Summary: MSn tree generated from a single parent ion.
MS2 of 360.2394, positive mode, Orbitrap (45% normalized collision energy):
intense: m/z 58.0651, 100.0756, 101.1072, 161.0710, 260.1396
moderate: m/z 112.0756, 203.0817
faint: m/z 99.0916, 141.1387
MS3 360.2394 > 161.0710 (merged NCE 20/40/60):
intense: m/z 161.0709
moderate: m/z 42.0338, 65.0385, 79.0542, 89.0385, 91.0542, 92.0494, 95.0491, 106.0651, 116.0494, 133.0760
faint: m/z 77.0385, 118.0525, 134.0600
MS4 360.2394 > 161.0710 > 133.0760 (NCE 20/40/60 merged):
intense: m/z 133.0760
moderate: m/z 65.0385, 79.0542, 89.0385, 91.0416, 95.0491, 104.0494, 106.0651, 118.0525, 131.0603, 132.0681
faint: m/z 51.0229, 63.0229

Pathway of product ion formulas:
C19H30N5O2+ -(C10H21N3O)-> C9H9N2O+ -(CO)-> C8H9N2+
Q: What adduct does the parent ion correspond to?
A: [M+H]+
Q: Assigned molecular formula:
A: C19H29N5O2
Q: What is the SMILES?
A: Cc1[nH]c(=O)c(C#N)c(C)c1CCC(=O)NCC(C)N1CCN(C)CC1
